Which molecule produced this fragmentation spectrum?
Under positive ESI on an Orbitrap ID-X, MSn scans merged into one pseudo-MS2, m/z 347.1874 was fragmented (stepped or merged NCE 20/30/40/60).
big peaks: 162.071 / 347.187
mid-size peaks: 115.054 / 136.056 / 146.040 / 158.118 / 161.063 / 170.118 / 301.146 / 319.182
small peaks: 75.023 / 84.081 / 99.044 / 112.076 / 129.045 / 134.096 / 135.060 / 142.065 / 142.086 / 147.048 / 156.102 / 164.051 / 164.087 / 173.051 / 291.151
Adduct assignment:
[M+H]+
Neutral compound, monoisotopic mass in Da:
346.1805
Which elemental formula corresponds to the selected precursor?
C18H24FN4O2+
What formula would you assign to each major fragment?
301.146 C16H18FN4O+, 170.118 C9H16NO2+, 158.118 C8H16NO2+, 142.086 C7H12NO2+, 112.076 C6H10NO+
Write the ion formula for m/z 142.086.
C7H12NO2+
Which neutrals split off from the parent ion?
C2H6O (ethanol) to 301.146
Any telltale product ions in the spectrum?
84.081 = tetrahydropyridinium (piperidine type)
Which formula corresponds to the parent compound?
C18H23FN4O2
rdbe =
9
Groups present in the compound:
ester, tertiary amine, benzene ring, piperidine, aryl fluoride
Propose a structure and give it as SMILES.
CCOC(=O)C1CCN(Cc2nnn(-c3ccc(F)cc3)c2C)CC1
What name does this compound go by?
ETHYL 1-{[1-(4-FLUOROPHENYL)-5-METHYL-1H-1,2,3-TRIAZOL-4-YL]METHYL}PIPERIDINE-4-CARBOXYLATE
